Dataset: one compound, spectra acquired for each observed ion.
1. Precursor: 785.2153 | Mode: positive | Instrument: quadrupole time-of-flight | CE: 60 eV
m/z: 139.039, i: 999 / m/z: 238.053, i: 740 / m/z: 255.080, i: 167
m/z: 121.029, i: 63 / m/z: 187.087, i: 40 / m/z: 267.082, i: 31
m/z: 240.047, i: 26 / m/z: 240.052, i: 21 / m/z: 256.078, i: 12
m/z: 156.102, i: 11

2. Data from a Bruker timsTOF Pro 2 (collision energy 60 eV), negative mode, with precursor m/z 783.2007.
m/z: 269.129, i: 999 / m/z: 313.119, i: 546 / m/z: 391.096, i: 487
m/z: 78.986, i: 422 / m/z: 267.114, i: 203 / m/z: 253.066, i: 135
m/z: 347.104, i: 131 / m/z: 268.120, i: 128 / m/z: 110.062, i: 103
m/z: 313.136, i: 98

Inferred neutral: 392.1040 from 785.2153 as [2M+H]+; 392.1040 from 783.2007 as [2M-H]-
{"formula": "C18H20N2O6S", "fragments": "from the [2M+H]+ precursor, 255.080 C11H15N2O3S+, 238.053 C11H12NO3S+, 187.087 C11H11N2O+, 139.039 C7H7O3+, 121.029 C7H5O2+", "smiles": "Cc1oc(CNC(=O)c2ccc3c(c2)CC(C)N3S(C)(=O)=O)cc1C(=O)O", "name": "5-{[(1-methanesulfonyl-2-methyl-2,3-dihydro-1H-indol-5-yl)formamido]methyl}-2-methylfuran-3-carboxylic acid"}
